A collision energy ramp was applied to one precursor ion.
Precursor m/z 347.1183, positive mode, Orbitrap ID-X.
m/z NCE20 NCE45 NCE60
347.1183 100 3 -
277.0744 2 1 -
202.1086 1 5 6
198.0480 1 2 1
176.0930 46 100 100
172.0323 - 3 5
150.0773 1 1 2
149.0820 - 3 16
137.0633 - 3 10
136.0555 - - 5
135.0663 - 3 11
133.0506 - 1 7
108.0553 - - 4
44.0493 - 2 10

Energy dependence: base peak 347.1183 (C16H17ClFN6+) at low CE -> 176.0930 (C8H10N5+) at high CE.
{"adduct": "[M+H]+", "fragments": "176.0930 C8H10N5+; 135.0663 C6H7N4+", "formula": "C16H16ClFN6", "smiles": "Clc1cc(N2CCN(c3ncnc4c3ncn4C)CC2)ccc1F"}
